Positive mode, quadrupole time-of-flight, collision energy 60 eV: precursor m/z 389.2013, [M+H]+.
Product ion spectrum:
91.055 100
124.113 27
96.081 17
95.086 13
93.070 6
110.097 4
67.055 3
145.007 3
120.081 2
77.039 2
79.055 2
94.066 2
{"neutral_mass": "388.1933", "precursor_ion": "C20H29N4O2S+", "fragments": "124.113 C8H14N+, 96.081 C6H10N+, 91.055 C7H7+", "diagnostic_ions": "91.055 = benzyl/tropylium; 77.039 = phenyl", "formula": "C20H28N4O2S", "rdbe": "9", "groups": "tertiary amine; sulfonamide; benzene ring; piperazine; pyrazole", "smiles": "Cn1cc(S(=O)(=O)N2CCN(Cc3ccccc3)C3(CCCCC3)C2)cn1"}
